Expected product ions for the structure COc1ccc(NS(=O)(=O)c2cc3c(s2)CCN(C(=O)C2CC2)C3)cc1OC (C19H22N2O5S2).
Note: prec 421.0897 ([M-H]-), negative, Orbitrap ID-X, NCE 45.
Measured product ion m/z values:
peak_mz | I(rel) | ion
:--- | :--- | :---
85.0288 | 8 | 
101.0237 | 19 | 
206.0633 | 51 | C11H12NOS-
220.0430 | 3 | 
250.0526 | 4 | 
270.0253 | 26 | C11H12NO3S2-
300.0685 | 13 | 
327.0795 | 5 | 
363.0464 | 4 | C16H15N2O4S2-
390.9836 | 3 | 
391.0417 | 100 | C17H15N2O5S2-
406.0654 | 15 | C18H18N2O5S2-
